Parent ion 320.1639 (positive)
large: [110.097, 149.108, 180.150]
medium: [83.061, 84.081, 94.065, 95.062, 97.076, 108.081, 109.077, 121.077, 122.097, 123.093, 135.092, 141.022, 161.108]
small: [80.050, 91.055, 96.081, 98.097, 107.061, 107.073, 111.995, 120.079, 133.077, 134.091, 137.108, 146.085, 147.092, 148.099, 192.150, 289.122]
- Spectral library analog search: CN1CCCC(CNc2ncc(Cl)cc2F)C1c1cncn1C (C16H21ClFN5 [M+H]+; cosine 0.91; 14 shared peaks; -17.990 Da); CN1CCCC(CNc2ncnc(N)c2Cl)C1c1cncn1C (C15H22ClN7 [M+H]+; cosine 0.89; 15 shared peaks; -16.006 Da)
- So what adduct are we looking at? [M+H]+
- Which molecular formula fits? C16H22ClN5
- Calc. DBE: 8
- Moieties: tertiary amine, pyridine, piperidine, imidazole, aryl chloride
- Elucidated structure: CN1CCCC(CNc2ccc(Cl)cn2)C1c1cncn1C
- Instrument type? Bruker timsTOF Pro 2
- Which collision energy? 40 eV
- CCS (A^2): 176.0
